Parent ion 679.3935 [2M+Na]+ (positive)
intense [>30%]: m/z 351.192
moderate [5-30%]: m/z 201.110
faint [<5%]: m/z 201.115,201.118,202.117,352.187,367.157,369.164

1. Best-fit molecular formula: C17H24N6O
2. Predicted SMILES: C(=O)(c1cc(CC(C)C)n[nH]1)N1CCCN(c2cccnn2)CC1
3. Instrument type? Bruker timsTOF Pro 2
4. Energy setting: 60 eV
5. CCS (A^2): 256.9
